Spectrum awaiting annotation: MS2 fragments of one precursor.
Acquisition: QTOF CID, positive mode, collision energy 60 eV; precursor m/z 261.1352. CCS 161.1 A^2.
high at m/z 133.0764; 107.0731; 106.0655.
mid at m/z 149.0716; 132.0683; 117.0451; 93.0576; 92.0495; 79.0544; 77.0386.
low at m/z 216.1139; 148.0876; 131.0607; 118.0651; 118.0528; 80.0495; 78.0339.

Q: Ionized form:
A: [M+H]+
Q: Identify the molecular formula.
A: C13H16N4O2
Q: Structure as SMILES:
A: Cc1ccc(Cc2noc(C(C)(C)C(N)=O)n2)cn1
